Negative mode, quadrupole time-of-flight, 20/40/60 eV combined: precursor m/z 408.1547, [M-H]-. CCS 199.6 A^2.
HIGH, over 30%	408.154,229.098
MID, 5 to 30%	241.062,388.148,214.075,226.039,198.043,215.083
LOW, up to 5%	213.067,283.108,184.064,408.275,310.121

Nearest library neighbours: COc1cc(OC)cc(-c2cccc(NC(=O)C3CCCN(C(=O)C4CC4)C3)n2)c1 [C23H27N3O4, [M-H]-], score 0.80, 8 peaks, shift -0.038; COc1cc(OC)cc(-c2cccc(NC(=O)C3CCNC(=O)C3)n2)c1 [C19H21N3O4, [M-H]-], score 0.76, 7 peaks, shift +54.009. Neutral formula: C20H22F3N3O3. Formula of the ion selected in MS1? C20H21F3N3O3-. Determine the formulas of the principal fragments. 388.148 C20H20F2N3O3-; 241.062 C13H9N2O3-; 229.098 C13H13N2O2-. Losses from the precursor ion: FH (hydrogen fluoride) to 388.148. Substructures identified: amide, methoxy, tertiary amine, benzene ring, pyridine, pyrrolidine, trifluoromethyl. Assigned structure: COc1cc(OC)cc(-c2cccc(NC(=O)C3CCN(CC(F)(F)F)C3)n2)c1. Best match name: N-[6-(3,5-dimethoxyphenyl)pyridin-2-yl]-1-(2,2,2-trifluoroethyl)pyrrolidine-3-carboxamide.
